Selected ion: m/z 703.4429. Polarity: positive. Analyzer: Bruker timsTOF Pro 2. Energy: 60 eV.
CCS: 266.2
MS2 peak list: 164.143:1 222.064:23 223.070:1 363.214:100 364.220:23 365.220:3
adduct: [2M+Na]+
neutral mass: 340.2263
formula: C20H28N4O
fragments: 363.214 C20H28N4NaO+; 222.064 C11H9N3NaO+
smiles: c1c(NC(=O)N(CCC)C2CCCCC2)cnn1Cc1ccccc1
